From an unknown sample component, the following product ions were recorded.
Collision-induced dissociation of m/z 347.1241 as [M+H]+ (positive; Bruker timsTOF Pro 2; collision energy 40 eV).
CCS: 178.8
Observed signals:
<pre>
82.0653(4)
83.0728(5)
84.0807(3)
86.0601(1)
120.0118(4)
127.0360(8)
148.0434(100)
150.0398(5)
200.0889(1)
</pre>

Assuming [M+H]+, what neutral mass results? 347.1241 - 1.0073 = 346.1168 Da.
Against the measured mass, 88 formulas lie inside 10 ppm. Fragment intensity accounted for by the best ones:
C13H14F4N6O +0.9 ppm, 100%
C10H18N8O4S -1.0 ppm, 100%
C15H18ClF3N4 -1.1 ppm, 100%
C15H20F2N2O3S +1.6 ppm, 100%
C16H13F3N6 +4.2 ppm, 100%
The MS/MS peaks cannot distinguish C15H20F2N2O3S from C16H13F3N6. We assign C15H20F2N2O3S (+1.6 ppm error, RDBE 6).
So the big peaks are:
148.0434 C5H10NO2S+, loss of C10H11F2NO
127.0360 C7H5F2+, loss of C8H16N2O3S
120.0118 C3H6NO2S+, loss of C12H15F2NO
84.0807 C5H10N+, loss of C10H11F2NO3S
83.0728 C5H9N+, loss of C10H12F2NO3S
82.0653 C5H8N+, loss of C10H13F2NO3S
Hence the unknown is c1cc(F)cc(F)c1CN(C)C(=O)CC1CS(=O)(=O)CCN1C, corresponding to C15H20F2N2O3S.
